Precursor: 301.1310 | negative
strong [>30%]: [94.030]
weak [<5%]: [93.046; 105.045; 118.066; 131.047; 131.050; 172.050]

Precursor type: [M-H]-
What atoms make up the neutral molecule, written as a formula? C15H18N4O3
Peak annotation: 94.030 C5H4NO-, 93.046 C5H5N2-
Inferred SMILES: COC1CC(c2ncc[nH]2)N(C(=O)COc2cccnc2)C1
Which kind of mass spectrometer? Bruker timsTOF Pro 2
Energy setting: 60 eV
Collision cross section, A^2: 169.4
